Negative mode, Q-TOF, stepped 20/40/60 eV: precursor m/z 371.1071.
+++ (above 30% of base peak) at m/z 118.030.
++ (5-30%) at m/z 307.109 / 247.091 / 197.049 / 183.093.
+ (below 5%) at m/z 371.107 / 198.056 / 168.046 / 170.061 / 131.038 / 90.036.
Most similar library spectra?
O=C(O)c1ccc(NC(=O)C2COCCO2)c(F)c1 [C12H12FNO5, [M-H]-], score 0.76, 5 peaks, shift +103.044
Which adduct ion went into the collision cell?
[M-H]-
Identify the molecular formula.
C19H20N2O4S
The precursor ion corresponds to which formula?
C19H19N2O4S-
Peak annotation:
307.109 C18H15N2O3-; 198.056 C12H8NO2-; 197.049 C12H7NO2-; 168.046 C11H6NO-; 118.030 C7H4NO-
Which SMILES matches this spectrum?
CS(=O)C1(CNC(=O)c2ccc(COc3ccccc3C#N)o2)CCC1
